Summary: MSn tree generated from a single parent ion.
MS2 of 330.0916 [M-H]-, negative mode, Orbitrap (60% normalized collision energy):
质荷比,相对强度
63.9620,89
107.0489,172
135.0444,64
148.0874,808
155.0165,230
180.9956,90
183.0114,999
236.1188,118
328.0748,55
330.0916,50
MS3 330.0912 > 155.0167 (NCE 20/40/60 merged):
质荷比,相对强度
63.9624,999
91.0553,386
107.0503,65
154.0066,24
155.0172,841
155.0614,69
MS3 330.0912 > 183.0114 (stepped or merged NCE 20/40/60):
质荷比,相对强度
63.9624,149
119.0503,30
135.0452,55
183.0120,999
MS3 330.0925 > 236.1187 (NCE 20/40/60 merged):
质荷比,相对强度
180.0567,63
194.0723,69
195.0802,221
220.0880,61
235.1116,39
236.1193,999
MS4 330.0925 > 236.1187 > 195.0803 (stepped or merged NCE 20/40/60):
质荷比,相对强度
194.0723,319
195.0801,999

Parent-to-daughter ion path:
C16H16N3O3S- -(C9H9N3O)-> C7H7O2S-
C16H16N3O3S- -(C8H9N3)-> C8H7O3S-
Formula	C16H17N3O3S
Smiles	O=S(=O)(Nc1cnc(CC2CC2)nc1)c1ccc2c(c1)COC2
Name	N-[2-(cyclopropylmethyl)pyrimidin-5-yl]-1,3-dihydro-2-benzofuran-5-sulfonamide
